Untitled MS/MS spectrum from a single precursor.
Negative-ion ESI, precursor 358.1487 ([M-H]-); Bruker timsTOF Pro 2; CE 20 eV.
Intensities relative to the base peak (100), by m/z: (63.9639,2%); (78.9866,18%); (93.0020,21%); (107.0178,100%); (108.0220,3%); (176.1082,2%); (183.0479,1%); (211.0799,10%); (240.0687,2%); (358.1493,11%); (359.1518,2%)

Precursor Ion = C20H24NO3S-
Fragments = 211.0799 C11H15O2S-, 107.0178 C3H7O2S-, 93.0020 C2H5O2S-, 78.9866 CH3O2S-
Formula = C20H25NO3S
Rdbe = 9
Groups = amide; benzene ring
Smiles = CC(NC(=O)C(C)S(=O)(=O)CCCc1ccccc1)c1ccccc1
